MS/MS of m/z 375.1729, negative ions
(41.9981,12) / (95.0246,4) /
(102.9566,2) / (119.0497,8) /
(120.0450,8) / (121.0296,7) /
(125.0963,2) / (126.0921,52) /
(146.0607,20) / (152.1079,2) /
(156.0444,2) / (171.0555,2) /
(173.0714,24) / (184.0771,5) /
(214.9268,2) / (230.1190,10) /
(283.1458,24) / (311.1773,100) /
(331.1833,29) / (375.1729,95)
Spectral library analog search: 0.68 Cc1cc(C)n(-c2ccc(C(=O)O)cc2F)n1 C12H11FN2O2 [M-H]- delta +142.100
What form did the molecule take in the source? [M-H]-
Based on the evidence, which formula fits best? C20H25FN2O4
Identify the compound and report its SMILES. O=C(O)c1ccc(C(=O)N2CCC(NC(=O)C3CCCCC3)CC2)c(F)c1
Instrument: Orbitrap ID-X
Which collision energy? merged NCE 20/30/60
